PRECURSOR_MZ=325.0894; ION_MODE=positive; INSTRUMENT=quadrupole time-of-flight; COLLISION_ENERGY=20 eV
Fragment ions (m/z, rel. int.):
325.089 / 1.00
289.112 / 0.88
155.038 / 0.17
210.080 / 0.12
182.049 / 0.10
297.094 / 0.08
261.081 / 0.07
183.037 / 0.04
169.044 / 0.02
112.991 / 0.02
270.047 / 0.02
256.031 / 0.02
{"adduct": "[M+H]+", "formula": "C14H17ClN4OS", "name": "5-chloro-N-ethyl-N-(4-methyl-1,3-thiazol-2-yl)-2-(propan-2-yl)pyrimidine-4-carboxamide", "smiles": "CCN(C(=O)c1nc(C(C)C)ncc1Cl)c1nc(C)cs1"}
